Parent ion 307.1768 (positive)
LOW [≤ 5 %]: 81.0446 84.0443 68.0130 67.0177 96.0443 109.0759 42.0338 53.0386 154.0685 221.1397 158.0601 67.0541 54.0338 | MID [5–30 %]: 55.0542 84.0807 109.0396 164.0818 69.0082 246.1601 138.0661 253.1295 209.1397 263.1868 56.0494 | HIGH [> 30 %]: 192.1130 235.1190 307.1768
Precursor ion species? [M+H]+
Write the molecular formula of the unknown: C15H22N4O3
Write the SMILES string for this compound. Cc1cc(=O)[nH]c(N2CCCC(NC(=O)OCC3CC3)C2)n1
Instrument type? Orbitrap ID-X, MSn scans merged into one pseudo-MS2
Which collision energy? NCE 20/30/40/60 merged
